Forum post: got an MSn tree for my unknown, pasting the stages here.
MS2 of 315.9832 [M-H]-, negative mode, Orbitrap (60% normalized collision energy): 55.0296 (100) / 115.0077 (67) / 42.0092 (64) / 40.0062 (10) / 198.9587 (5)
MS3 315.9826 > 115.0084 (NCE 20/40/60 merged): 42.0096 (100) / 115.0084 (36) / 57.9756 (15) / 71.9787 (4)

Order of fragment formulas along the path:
C10H8Cl2N5OS- -(C8H5Cl2NO)-> C2H3N4S-
1. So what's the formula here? C10H9Cl2N5OS
2. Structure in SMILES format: Cn1nnnc1SCC(=O)Nc1ccc(Cl)cc1Cl
3. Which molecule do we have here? N-(2,4-dichlorophenyl)-2-[(1-methyl-1H-tetrazol-5-yl)sulfanyl]acetamide
